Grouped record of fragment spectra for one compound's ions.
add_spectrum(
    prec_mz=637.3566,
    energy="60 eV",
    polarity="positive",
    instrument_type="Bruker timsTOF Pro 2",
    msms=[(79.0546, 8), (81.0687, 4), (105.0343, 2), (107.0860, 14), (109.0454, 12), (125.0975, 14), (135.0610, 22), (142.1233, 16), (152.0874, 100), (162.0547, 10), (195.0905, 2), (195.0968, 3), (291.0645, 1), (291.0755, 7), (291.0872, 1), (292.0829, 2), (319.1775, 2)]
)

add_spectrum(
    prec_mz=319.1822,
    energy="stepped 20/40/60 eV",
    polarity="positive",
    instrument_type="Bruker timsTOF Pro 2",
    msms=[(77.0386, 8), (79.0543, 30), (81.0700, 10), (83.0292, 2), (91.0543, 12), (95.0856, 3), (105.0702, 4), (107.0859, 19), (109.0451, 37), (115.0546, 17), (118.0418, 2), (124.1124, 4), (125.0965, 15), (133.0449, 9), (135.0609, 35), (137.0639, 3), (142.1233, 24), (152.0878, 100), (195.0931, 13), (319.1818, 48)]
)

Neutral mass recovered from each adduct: 318.1747 from 637.3566 as [2M+H]+, 318.1749 from 319.1822 as [M+H]+.
- Give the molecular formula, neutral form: C18H23FN2O2
- Which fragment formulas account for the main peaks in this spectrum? from the [2M+H]+ precursor, 152.0874 C9H11FN+, 142.1233 C8H16NO+, 135.0610 C9H8F+, 125.0975 C8H13O+, 107.0860 C8H11+
- Give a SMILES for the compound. O=C(NC1CC1c1cccc(F)c1)NC1CCCC2OCCC12
